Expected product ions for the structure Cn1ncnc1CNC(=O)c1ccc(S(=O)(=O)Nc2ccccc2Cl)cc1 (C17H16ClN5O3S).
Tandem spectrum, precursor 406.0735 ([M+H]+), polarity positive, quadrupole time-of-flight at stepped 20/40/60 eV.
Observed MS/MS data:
96.056  9
104.026  21
127.019  9
166.066  6
167.074  51
195.068  7
201.035  5
202.042  8
216.101  5
230.037  85
293.999  55
406.074  100
